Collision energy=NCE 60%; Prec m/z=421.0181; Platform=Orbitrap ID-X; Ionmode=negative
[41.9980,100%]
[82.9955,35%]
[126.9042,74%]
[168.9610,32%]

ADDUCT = [M-H]-
NEUTRAL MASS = 422.0259
FORMULA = C19H16Cl2N2O3S
FRAGMENTS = 82.9955 C4H3S-, 41.9980 CNO-
DIAGNOSTIC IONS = 41.9980 = cyanate
RDBE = 12
SMILES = O=C(NCCCNC(=O)c1cccs1)c1ccc(-c2ccc(Cl)c(Cl)c2)o1
